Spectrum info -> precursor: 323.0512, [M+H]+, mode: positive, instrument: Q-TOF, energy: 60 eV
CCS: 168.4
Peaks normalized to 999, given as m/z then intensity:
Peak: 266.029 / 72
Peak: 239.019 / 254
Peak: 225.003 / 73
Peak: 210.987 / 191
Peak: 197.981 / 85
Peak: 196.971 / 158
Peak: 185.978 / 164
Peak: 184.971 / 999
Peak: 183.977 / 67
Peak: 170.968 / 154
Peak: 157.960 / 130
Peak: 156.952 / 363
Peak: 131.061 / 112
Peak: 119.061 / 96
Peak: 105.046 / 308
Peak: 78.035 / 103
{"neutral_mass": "322.0429", "precursor_ion": "C13H16BrN4O+", "formula": "C13H15BrN4O", "smiles": "Brc1ccnc(N2CCC(c3nc(C)no3)CC2)c1", "name": "4-bromo-2-[4-(3-methyl-1,2,4-oxadiazol-5-yl)piperidin-1-yl]pyridine"}
